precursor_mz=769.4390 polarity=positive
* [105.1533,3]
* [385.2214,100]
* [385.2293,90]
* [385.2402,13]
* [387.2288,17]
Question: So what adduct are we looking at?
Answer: [2M+H]+
Question: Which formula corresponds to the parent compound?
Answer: C21H28N4O3
Question: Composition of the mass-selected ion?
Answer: C42H57N8O6+
Question: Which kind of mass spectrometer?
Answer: Bruker timsTOF Pro 2
Question: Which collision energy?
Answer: 20 eV
Question: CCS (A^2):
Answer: 291.3
